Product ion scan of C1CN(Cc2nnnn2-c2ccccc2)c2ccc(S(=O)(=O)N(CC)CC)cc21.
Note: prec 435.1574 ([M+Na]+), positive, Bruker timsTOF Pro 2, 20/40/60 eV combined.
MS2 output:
S [>30%]: 131.0735, 267.1164, 435.1586. M [5-30%]: 269.1156, 289.0961. W [<5%]: 117.0543, 132.0935, 148.0756, 289.1043.
CCS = 202.4
